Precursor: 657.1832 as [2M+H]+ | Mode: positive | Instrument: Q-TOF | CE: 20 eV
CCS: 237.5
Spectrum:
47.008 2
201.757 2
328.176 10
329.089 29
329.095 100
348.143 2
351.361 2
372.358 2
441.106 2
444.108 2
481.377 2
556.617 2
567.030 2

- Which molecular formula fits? C17H16N2O3S
- Ion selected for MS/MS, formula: C34H33N4O6S2+
- Determine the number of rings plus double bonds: 11
